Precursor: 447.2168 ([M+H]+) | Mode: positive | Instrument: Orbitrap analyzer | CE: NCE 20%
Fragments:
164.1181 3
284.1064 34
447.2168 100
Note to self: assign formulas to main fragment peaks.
284.1064 C12H18N3O3S+, 164.1181 C9H14N3+
m/z 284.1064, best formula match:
C12H18N3O3S+
Which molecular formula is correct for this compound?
C21H30N6O3S
Double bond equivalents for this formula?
10
Which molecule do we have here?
1-(1-{[1-(PROPAN-2-YL)-1H-IMIDAZOL-4-YL]SULFONYL}PIPERIDINE-3-CARBONYL)-4-(PYRIDIN-2-YL)PIPERAZINE
SMILES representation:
CC(C)n1cnc(S(=O)(=O)N2CCCC(C(=O)N3CCN(c4ccccn4)CC3)C2)c1
